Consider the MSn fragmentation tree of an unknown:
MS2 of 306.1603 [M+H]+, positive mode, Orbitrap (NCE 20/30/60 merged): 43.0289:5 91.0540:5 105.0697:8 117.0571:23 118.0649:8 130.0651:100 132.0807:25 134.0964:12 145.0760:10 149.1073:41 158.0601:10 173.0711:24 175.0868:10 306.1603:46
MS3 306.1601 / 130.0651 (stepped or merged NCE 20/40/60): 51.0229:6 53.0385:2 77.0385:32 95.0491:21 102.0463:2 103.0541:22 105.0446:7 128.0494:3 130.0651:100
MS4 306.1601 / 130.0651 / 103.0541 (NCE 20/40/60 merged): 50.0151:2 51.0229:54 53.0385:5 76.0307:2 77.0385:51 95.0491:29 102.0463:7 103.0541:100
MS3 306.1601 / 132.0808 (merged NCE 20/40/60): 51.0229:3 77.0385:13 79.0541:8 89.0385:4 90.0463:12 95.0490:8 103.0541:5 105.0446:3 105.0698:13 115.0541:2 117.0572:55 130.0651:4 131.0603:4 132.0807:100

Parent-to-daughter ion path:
C19H20N3O+, minus C10H12N2O gives C9H8N+, minus CHN gives C8H7+
C19H20N3O+, minus C10H10N2O gives C9H10N+
Question: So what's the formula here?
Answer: C19H19N3O
Question: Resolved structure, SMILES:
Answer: Cc1ccc(C=NNC(=O)Cc2c[nH]c3ccccc23)c(C)c1
Question: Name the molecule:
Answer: N'-(2,4-dimethylbenzylidene)-2-(1H-indol-3-yl)acetohydrazide
